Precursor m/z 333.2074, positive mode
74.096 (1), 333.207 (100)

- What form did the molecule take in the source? [M+H]+
- Which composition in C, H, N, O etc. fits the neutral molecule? C21H24N4
- What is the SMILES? CCN(C=Nc1nc2c(c(-c3ccccc3)c1C#N)CCCC2)CC
- Name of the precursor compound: N'-(3-cyano-4-phenyl-5,6,7,8-tetrahydro-2-quinolinyl)-N,N-diethylimidoformamide
- Which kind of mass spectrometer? Orbitrap ID-X
- CE: NCE 20%
